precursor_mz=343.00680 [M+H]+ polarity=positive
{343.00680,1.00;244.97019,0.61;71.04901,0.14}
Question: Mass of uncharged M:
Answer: 341.9997
Question: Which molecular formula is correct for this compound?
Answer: C14H12Cl2N2O2S
Question: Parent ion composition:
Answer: C14H13Cl2N2O2S+
Question: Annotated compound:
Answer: N-[4-(2,4-dichlorophenyl)-1,3-thiazol-2-yl]tetrahydro-2-furancarboxamide
Question: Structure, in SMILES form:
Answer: O=C(Nc1nc(-c2ccc(Cl)cc2Cl)cs1)C1CCCO1
Question: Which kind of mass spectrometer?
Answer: Orbitrap ID-X
Question: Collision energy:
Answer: 20% (normalized)
